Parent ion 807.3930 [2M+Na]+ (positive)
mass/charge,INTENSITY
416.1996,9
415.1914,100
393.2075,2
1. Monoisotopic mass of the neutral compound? 392.2024
2. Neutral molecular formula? C20H26F2N4O2
3. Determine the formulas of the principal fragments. 415.1914 C20H26F2N4NaO2+
4. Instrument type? Bruker timsTOF Pro 2
5. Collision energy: stepped 20/40/60 eV
6. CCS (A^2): 273.9
